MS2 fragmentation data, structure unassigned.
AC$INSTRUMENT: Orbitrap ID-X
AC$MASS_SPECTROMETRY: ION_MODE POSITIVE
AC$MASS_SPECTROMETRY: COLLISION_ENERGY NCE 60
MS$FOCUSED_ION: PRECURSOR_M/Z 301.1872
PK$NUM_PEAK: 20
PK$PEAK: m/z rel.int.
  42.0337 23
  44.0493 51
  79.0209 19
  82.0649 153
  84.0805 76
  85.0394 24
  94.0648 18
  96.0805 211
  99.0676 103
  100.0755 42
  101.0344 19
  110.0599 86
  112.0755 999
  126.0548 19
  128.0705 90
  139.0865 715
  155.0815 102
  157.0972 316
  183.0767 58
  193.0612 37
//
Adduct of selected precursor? [M+H]+
Provide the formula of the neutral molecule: C13H24N4O4
Report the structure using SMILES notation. CCCCNC(=O)NC(=O)CN1CCCC(O)(C(N)=O)C1
